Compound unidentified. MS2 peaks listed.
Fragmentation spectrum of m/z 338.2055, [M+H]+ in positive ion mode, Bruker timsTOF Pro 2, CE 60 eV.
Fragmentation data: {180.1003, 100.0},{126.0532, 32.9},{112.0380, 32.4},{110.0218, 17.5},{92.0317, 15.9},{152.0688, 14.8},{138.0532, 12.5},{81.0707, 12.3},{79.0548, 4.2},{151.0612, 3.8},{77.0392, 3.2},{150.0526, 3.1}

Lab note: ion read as [M+H]+, so M = 338.2055 - 1.0073 = 337.1982 Da.
Taking C15H26F3N3O2 from the 25 candidates at 10 ppm (+1.5 ppm error, RDBE 3).
Product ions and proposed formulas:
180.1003 C8H13F3N+, loss of C7H14N2O2
152.0688 C6H9F3N+, loss of C9H18N2O2
138.0532 C5H7F3N+, loss of C10H20N2O2
126.0532 C4H7F3N+, loss of C11H20N2O2
112.0380 C3H5F3N+, loss of C12H22N2O2
110.0218 C3H3F3N+, loss of C12H24N2O2
92.0317 C3H4F2N+, loss of C12H23FN2O2
Top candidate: 3-[(1r,4r)-4-hydroxycyclohexyl]-1-{[1-(2,2,2-trifluoroethyl)piperidin-4-yl]methyl}urea, C15H26F3N3O2, SMILES C(F)(F)(F)CN1CCC(CNC(=O)NC2CCC(O)CC2)CC1
